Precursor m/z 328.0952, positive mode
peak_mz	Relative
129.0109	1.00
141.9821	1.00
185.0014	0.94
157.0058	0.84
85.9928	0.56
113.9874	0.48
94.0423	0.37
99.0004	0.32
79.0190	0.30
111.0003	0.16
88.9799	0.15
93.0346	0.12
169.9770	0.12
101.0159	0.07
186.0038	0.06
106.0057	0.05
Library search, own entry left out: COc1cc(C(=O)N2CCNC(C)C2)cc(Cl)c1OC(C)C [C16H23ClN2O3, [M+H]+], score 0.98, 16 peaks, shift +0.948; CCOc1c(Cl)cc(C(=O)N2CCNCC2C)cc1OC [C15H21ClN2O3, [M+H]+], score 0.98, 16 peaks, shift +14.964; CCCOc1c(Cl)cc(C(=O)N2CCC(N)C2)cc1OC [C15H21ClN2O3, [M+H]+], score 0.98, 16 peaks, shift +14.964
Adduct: [M+H]+
Deduce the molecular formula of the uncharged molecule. C15H18ClNO5
Interpreted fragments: 185.0014 C8H6ClO3+; 157.0058 C7H6ClO2+; 129.0109 C6H6ClO+
Which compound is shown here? (2R)-1-(3-chloro-4-ethoxy-5-methoxybenzoyl)pyrrolidine-2-carboxylic acid
Proposed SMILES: CCOc1c(Cl)cc(C(=O)N2CCCC2C(=O)O)cc1OC
Instrument: Bruker timsTOF Pro 2
CE: 60 eV
CCS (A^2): 175.7
